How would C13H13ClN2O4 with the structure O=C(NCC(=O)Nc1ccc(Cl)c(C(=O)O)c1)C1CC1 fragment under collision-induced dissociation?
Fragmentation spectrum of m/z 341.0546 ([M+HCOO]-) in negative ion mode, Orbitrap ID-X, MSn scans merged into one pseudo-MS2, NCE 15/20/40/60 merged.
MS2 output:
tall, >30%: m/z 295.049; 251.060; 215.083; 126.012
medium, 5-30%: m/z 124.040; 90.035
